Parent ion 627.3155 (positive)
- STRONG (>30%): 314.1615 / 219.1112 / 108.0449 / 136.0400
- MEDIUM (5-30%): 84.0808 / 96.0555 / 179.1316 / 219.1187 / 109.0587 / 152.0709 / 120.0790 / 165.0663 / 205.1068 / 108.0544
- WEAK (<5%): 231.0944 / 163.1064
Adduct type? [2M+H]+
What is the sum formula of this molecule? C16H19N5O2
Elemental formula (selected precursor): C32H39N10O4+
Structure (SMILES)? c1cnnc(NC2CCN(C(=O)c3cc(C4CC4)no3)CC2)c1
Instrument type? Bruker timsTOF Pro 2
Which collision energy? 60 eV
CCS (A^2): 241.1
